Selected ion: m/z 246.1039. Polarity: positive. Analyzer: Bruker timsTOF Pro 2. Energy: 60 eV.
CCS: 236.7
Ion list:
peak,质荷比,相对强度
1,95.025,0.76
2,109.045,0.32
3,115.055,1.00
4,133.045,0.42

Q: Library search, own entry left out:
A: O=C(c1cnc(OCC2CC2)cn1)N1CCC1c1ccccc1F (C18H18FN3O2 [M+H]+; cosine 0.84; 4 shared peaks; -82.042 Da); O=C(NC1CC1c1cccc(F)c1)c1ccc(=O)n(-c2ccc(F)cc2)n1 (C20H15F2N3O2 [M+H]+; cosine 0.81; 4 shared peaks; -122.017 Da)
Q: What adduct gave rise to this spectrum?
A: [M+H]+
Q: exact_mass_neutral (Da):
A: 245.0964
Q: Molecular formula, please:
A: C13H12FN3O
Q: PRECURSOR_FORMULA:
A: C13H13FN3O+
Q: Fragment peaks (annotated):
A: 133.045 C9H6F+; 109.045 C7H6F+; 95.025 C4H3N2O+
Q: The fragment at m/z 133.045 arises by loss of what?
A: C4H7N3O
Q: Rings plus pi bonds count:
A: 9
Q: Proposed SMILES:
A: O=C(NC1CCc2c(F)cccc21)c1cc[nH]n1
